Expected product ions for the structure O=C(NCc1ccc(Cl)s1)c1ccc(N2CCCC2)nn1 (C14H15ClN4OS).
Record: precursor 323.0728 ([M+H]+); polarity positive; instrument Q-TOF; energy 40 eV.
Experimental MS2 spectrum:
mz:120.081 int:8
mz:130.972 int:100 C5H4ClS+
mz:138.001 int:16 C6H4NOS+
mz:148.080 int:13
mz:150.103 int:11 C8H12N3+
mz:151.111 int:7
mz:175.099 int:9 C9H11N4+
mz:176.082 int:15 C9H10N3O+
mz:193.109 int:47 C9H13N4O+
mz:205.109 int:23 C10H13N4O+
mz:287.097 int:6 C14H15N4OS+
mz:323.073 int:11 C14H16ClN4OS+
CCS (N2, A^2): 183.5
